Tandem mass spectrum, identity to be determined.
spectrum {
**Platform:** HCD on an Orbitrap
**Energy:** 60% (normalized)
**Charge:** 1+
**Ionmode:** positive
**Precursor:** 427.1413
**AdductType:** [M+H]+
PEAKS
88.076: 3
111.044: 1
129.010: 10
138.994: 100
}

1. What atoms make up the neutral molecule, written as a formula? C23H23ClN2O4
2. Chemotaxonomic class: Organoheterocyclic compounds > Indoles and derivatives > Benzoylindoles
3. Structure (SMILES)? COc1ccc2c(c1)c(CC(=O)N1CCOCC1)c(C)n2C(=O)c1ccc(Cl)cc1
